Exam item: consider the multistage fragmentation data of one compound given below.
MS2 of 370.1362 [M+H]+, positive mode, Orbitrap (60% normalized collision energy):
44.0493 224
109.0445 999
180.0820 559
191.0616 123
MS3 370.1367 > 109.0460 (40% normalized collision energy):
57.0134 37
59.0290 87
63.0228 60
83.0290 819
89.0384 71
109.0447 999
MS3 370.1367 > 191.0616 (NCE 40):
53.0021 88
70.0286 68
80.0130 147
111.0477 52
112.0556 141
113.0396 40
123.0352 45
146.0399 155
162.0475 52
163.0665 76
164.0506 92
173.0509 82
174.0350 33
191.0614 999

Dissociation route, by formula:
C20H18F2N3O2+ -(C10H10FNO)-> C10H8FN2O+
Determine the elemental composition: C20H17F2N3O2
Structure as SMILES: O=C(Cc1ccc(F)cc1)NCCOc1ccc(-c2ccc(F)cc2)nn1
